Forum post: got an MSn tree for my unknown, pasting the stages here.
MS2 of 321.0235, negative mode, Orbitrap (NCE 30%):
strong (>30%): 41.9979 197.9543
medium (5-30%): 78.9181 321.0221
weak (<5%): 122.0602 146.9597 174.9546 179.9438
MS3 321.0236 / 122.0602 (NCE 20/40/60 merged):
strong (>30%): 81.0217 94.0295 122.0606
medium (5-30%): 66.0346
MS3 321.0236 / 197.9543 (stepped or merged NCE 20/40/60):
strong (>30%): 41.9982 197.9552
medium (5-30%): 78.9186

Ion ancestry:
C14H14BrN2O2-, minus C7H6BrNO gives C7H8NO-
Question: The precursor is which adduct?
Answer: [M-H]-
Question: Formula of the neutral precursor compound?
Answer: C14H15BrN2O2
Question: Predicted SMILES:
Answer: O=C(NC1CC(=O)N(C2CC2)C1)c1ccc(Br)cc1
